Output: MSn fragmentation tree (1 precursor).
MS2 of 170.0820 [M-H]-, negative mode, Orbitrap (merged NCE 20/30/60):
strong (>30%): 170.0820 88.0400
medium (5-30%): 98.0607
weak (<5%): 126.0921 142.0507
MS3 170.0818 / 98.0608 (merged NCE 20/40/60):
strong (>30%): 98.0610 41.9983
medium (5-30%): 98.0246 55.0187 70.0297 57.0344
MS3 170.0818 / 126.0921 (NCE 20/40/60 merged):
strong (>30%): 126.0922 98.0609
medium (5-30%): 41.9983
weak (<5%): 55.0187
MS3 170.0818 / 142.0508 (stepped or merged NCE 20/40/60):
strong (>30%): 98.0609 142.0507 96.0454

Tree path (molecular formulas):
C8H12NO3-, minus C3H4O2 gives C5H8NO-
C8H12NO3-, minus CO2 gives C7H12NO-
C8H12NO3-, minus C2H4 gives C6H8NO3-
1. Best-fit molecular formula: C8H13NO3
2. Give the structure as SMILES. CC(NC(=O)C1CCC1)C(=O)O
